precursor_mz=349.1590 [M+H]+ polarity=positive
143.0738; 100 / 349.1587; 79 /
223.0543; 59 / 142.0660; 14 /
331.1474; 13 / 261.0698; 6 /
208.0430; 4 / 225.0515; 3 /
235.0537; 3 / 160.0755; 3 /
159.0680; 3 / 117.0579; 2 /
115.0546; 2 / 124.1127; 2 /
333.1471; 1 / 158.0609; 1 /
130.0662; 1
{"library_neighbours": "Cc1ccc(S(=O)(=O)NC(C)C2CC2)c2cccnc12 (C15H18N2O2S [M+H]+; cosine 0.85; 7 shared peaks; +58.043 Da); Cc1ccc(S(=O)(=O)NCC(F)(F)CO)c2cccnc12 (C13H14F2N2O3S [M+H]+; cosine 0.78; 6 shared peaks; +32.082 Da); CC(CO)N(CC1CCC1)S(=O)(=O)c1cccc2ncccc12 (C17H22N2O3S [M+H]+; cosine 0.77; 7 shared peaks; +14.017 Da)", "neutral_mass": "348.1508", "formula": "C18H24N2O3S", "fragments": "331.1474 C18H23N2O2S+, 261.0698 C13H13N2O2S+, 235.0537 C11H11N2O2S+, 208.0430 C10H10NO2S+, 143.0738 C10H9N+, 142.0660 C10H8N+", "name": "N-{[1-(1-hydroxy-2-methylpropyl)cyclopropyl]methyl}-8-methylquinoline-5-sulfonamide", "smiles": "c1ccnc2c(C)ccc(S(=O)(=O)NCC3(C(O)C(C)C)CC3)c12", "instrument": "Bruker timsTOF Pro 2", "collision_energy": "stepped 20/40/60 eV", "ccs": "185.4"}
